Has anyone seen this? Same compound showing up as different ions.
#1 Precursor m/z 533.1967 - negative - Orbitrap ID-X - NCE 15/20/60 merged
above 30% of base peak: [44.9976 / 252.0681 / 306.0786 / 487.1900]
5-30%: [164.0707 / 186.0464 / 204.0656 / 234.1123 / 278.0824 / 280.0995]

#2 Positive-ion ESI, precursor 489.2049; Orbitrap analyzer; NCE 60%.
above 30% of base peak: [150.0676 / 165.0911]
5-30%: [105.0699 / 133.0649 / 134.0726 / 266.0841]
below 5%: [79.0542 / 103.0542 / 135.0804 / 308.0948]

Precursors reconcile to 488.1985 from 533.1967 as [M+HCOO]-; 488.1976 from 489.2049 as [M+H]+.
Assigned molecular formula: C26H25FN6O3. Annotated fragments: from the [M+HCOO]- precursor, 487.1900 C26H24FN6O3-. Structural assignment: COc1ccc(C(C)NC(=O)CCc2nnc3c4cc(-c5ccc(F)cc5)nn4ccn23)cc1OC.
